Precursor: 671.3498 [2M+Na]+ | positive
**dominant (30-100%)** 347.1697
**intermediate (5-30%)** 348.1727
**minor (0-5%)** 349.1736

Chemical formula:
C15H24N4O4
MS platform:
Bruker timsTOF Pro 2
Energy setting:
40 eV
CCS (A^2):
270.1
